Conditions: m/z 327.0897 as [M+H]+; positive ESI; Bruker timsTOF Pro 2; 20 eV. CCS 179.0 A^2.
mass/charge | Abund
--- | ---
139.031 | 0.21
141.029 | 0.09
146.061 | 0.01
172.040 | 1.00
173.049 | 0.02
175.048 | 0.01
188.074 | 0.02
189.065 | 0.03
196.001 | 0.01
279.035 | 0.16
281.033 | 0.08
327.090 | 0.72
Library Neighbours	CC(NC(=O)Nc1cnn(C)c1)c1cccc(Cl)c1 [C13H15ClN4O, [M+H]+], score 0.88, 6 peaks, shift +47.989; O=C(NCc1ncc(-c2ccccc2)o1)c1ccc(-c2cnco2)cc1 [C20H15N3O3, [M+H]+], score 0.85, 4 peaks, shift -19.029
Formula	C18H15ClN2O2
Rdbe	12
Smiles	O=C(NCCc1ccc(Cl)cc1)c1ccc(-c2cnco2)cc1
